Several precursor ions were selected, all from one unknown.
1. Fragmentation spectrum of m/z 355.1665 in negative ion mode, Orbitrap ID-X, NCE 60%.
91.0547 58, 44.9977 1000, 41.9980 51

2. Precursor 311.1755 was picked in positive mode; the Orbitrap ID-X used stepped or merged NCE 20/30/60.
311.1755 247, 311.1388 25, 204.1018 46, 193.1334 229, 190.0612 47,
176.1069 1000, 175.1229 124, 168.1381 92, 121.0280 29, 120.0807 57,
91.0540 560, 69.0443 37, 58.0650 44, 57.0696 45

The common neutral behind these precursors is 310.1683 from 355.1665 as [M+HCOO]-; 310.1682 from 311.1755 as [M+H]+.
formula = C19H22N2O2
fragments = from the [M+HCOO]- precursor, 91.0547 C7H7-; 41.9980 CNO-
smiles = O=C(Cc1ccccc1)NCCCNC(=O)Cc1ccccc1
name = N,N'-propane-1,3-diylbis(2-phenylacetamide)
